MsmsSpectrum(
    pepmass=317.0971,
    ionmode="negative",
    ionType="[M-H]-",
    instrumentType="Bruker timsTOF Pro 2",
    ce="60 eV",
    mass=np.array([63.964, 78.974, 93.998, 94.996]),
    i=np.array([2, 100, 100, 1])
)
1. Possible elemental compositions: C12H21ClF2O5 (-0.6 ppm), C16H18N2O3S (+1.8 ppm), C16H18F4S (-6.8 ppm), C17H19O4P (+7.2 ppm); 65 CHNOPSFCl formulas within 10 ppm
2. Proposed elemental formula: C16H18N2O3S
3. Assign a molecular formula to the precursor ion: C16H17N2O3S-
4. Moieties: amide, sulfonamide, benzene ring
5. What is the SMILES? CS(=O)(=O)NCCNC(=O)c1ccc(-c2ccccc2)cc1
